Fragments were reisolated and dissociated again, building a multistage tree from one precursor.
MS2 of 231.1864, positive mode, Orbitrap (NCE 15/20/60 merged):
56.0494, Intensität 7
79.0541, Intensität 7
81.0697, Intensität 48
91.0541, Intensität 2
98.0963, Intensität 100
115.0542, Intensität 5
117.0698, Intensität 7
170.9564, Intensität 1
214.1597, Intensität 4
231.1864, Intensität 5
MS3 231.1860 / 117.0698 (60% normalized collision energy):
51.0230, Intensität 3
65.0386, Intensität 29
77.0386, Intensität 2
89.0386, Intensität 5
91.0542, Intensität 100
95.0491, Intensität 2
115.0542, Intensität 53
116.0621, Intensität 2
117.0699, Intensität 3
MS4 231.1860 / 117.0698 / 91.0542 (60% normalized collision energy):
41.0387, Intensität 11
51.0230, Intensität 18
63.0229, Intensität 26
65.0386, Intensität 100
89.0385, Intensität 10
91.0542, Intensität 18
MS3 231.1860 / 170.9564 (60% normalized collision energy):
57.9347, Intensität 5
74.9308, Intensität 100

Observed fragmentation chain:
C15H23N2+, minus C6H14N2 gives C9H9+, minus C2H2 gives C7H7+
ADDUCT: [M+H]+
FORMULA: C15H22N2
SMILES: NC1CCC(NC2CC2c2ccccc2)CC1
NAME: Iadademstat
